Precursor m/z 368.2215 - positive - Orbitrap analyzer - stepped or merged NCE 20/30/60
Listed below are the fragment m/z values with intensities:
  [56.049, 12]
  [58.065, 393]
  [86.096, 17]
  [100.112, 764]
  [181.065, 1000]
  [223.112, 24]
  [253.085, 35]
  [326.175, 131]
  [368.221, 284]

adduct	[M]+
formula	C23H30NO3+
class	1-benzopyrans
groups	ester; quaternary ammonium; benzene ring
name	propantheline
smiles	c1ccc2c(c1)Oc1ccccc1C2C(=O)OCC[N+](C)(C(C)C)C(C)C
